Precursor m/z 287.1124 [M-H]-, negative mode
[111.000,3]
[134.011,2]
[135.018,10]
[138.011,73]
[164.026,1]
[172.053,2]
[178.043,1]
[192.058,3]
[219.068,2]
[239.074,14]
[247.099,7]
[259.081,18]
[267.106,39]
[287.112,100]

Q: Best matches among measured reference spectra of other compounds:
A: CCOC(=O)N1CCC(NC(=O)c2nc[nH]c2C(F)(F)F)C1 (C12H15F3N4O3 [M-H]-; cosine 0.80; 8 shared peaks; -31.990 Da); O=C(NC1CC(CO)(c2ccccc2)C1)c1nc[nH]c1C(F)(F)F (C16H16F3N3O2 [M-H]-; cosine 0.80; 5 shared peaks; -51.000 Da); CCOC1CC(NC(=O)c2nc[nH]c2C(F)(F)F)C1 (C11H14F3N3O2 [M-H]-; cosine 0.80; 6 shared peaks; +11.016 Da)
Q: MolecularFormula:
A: C12H15F3N4O
Q: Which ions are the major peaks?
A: 267.106 C12H13F2N4O-, 259.081 C10H10F3N4O-, 247.099 C12H12FN4O-, 239.074 C10H9F2N4O-, 192.058 C9H7FN3O-, 138.011 C5HFN3O-, 135.018 C4H2F3N2-
Q: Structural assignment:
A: O=C(NC1CCN(C2CC2)C1)c1nc[nH]c1C(F)(F)F
Q: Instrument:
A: Bruker timsTOF Pro 2
Q: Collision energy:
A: 20/40/60 eV combined
Q: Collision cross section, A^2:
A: 168.7
